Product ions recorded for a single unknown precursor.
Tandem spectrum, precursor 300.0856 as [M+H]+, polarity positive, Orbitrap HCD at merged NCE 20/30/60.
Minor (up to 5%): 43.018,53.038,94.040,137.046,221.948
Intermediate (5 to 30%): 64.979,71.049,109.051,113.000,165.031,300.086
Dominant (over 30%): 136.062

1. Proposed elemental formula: C10H14N5O4P
2. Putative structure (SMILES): C(OC1(Cn2cnc3cnc(N)nc32)CC1)P(=O)(O)O
3. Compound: Besifovir
